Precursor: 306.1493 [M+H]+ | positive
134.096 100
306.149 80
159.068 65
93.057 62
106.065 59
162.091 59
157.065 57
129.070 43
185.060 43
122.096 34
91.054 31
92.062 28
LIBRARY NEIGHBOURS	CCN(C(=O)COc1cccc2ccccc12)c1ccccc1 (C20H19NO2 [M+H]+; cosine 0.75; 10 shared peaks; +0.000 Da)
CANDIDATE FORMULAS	C11H21FN5O2P (+1.1 ppm), C20H19NO2 (+1.5 ppm), C9H22ClF2N5O2 (-3.2 ppm); 15 CHNOPSFCl formulas within 5 ppm
FORMULA	C20H19NO2
FRAGMENTS	162.091 C10H12NO+; 159.068 C10H9NO+; 134.096 C9H12N+; 106.065 C7H8N+; 93.057 C6H7N+
GROUPS	amide, benzene ring
SMILES	CCN(C(=O)COc1ccc2ccccc2c1)c1ccccc1
NAME	N-ethyl-2-(2-naphthyloxy)-N-phenylacetamide
INSTRUMENT	Orbitrap ID-X
COLLISION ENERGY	NCE 20/30/45/60 merged
